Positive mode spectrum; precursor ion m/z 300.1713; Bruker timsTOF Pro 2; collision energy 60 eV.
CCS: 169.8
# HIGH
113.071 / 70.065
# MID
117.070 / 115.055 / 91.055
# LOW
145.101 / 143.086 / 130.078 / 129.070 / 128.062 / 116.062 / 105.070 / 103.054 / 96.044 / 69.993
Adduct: [M+H]+
Neutral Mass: 299.1634
Fragments: 145.101 C11H13+, 130.078 C10H10+, 117.070 C9H9+, 115.055 C9H7+, 113.071 C5H9N2O+, 105.070 C8H9+, 91.055 C7H7+, 70.065 C4H8N+
Formula: C17H21N3O2
Rdbe: 9
Smiles: Cc1nc(NC(=O)NCC2CCCc3ccccc32)oc1C
